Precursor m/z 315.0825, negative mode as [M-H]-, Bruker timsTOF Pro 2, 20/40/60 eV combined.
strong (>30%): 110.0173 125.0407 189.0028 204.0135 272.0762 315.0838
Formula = C13H17FN2O4S
Smiles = COc1cc(S(=O)(=O)N2CC(C)C(C(N)=O)C2)ccc1F
Name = (3S,4S)-1-(4-fluoro-3-methoxybenzenesulfonyl)-4-methylpyrrolidine-3-carboxamide
